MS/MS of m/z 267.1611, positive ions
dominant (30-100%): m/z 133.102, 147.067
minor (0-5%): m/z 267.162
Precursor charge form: [M+H]+. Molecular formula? C16H18N4. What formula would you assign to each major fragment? 147.067 C7H7N4+; 133.102 C10H13+. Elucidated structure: Cc1cc(C)c(CNc2nc(C)cc(C#N)n2)c(C)c1. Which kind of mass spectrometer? Bruker timsTOF Pro 2. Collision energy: 20 eV. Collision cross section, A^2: 242.5.
